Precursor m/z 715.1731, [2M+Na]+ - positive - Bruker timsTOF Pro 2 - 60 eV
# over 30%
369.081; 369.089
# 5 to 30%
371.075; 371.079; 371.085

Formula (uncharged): C16H18N4OS2
